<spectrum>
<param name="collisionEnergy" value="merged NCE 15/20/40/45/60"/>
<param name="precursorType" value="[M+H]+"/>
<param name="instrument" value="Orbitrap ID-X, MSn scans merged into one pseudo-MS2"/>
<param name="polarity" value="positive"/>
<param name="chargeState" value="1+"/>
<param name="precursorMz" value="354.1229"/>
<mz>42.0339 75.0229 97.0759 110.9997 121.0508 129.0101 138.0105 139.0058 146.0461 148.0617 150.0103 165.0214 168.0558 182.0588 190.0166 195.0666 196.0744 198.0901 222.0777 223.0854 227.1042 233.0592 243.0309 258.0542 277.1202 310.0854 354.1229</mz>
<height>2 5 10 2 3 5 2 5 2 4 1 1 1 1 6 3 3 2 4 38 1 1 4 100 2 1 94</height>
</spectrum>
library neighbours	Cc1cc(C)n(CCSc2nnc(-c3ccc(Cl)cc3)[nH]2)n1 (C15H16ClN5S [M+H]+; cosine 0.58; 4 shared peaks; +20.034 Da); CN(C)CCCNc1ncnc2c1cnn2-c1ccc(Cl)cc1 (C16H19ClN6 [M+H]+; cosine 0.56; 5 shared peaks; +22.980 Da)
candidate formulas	C17H16ClN7 (+0.1 ppm), C14H19N5O4S (-0.4 ppm), C10H22ClF2N3O6 (-2.5 ppm); 40 CHNOPSFCl formulas within 5 ppm
formula	C17H16ClN7
fragments	258.0542 C12H9ClN5+, 243.0309 C11H6ClN5+, 223.0854 C12H9N5+, 97.0759 C5H9N2+, 75.0229 C6H3+
smiles	Cc1cc(C)n(-c2nc(Nc3ccc(Cl)cc3)c3ncn(C)c3n2)n1
